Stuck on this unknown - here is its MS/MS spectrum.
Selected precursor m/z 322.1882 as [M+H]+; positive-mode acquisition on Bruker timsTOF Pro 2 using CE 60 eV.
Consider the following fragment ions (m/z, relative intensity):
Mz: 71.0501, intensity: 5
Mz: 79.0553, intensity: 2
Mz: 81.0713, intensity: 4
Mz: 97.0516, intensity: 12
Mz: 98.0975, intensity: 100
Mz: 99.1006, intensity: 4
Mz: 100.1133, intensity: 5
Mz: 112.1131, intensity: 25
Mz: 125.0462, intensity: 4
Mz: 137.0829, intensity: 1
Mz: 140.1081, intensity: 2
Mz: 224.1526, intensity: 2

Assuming [M+H]+, subtracting the adduct gives 322.1882 - 1.0073 = 321.1809 Da for the neutral.
Formula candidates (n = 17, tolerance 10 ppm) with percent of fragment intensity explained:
C13H28N3O4P -2.6 ppm, 98%
C15H23N5O3 +2.6 ppm, 98%
C9H24N9O2P +5.8 ppm, 98%
C10H21F2N9O -8.7 ppm, 98%
Parsimony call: C15H23N5O3 (+2.6 ppm, RDBE 7) beats C13H28N3O4P, which covers the fragments equally but needs more heteroatom kinds.
Identify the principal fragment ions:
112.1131 C7H14N+, loss of C8H10N4O3
100.1133 C6H14N+, loss of C9H10N4O3
98.0975 C6H12N+, loss of C9H12N4O3
97.0516 C3H5N4+, loss of C12H19NO3
71.0501 C4H7O+, loss of C11H17N5O2
Bond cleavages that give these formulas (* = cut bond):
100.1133 *N1CCCCCC1
98.0975 *N1CCCCCC1
97.0516 *Cn1cnc(N*)n1
71.0501 *C1CCCO1
Identity: N-{1-[2-(azepan-1-yl)-2-oxoethyl]-1H-1,2,4-triazol-3-yl}oxolane-2-carboxamide, C15H23N5O3, structure C1CCCN(C(=O)Cn2cnc(NC(=O)C3CCCO3)n2)CC1.
